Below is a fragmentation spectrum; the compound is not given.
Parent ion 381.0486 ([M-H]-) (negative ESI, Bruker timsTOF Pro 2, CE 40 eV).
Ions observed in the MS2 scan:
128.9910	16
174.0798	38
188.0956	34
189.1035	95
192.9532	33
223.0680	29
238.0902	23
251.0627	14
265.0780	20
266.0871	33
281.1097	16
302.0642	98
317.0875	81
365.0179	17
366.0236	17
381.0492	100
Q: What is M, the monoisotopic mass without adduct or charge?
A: 382.0554
Q: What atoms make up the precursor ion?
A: C17H15ClFN2O3S-
Q: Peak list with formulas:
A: 302.0642 C16H13FNO2S-, 189.1035 C11H13N2O-, 174.0798 C10H10N2O-
Q: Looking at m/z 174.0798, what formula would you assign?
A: C10H10N2O-
Q: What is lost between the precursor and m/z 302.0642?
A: CH2ClNO
Q: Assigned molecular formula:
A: C17H16ClFN2O3S
Q: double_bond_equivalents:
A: 10
Q: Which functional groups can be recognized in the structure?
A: lactam, aniline nitrogen, sulfonamide, benzene ring, aryl fluoride, aryl chloride
Q: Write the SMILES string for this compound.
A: CC1CC(=O)N(C)c2ccc(NS(=O)(=O)c3cc(F)ccc3Cl)cc21
